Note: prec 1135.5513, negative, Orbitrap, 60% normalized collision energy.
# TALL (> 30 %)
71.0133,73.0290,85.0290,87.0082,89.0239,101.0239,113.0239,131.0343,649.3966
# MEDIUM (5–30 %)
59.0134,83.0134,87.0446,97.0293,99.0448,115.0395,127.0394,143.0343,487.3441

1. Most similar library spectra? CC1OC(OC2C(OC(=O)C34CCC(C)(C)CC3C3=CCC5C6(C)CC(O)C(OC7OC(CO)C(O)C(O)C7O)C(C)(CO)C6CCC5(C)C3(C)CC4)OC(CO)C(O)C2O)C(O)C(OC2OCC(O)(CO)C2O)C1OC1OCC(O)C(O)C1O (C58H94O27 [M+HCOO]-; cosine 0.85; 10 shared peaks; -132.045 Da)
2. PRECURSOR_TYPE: [M+HCOO]-
3. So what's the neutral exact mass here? 1090.5560
4. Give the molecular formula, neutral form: C53H86O23
5. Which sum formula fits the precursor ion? C54H87O25-
6. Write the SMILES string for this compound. C12CC=C3C4CC(C)(C)CCC4(C(=O)OC4OC(CO)C(O)C(O)C4OC4OC(C)C(OC5OCC(O)C(O)C5O)C(O)C4O)CCC3(C)C1(C)CCC1C(C)(CO)C(OC3OC(CO)C(O)C(O)C3O)C(O)CC12C
7. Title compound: Polygalasaponin F
8. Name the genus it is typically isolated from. Polygala
